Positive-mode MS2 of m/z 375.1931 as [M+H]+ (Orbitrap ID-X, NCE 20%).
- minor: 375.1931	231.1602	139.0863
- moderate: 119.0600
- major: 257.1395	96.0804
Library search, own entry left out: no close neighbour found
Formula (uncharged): C21H22N6O
Total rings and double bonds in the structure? 14
Functional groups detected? tertiary amine; nitrile; urea; benzene ring; piperidine; imidazole
Structural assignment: CN1CCC(NC(=O)Nc2ccc(C#N)cc2)CC1c1nc2ccccc2[nH]1
Which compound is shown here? Glasdegib
